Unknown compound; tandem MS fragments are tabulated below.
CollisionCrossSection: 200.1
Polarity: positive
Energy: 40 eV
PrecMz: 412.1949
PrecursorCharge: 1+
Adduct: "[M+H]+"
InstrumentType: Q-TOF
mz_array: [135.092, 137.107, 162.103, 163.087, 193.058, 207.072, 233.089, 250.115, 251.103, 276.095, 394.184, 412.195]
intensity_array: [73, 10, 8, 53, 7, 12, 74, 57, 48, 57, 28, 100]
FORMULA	C22H23F2N5O
SMILES	O=C(Cc1cn2c(n1)CCCC2)NC1CCc2nc(-c3ccc(F)cc3F)cn2C1
